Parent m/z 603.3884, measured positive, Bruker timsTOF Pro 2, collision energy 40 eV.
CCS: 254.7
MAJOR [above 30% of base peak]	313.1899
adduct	[2M+Na]+
neutral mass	290.1994
formula	C17H26N2O2
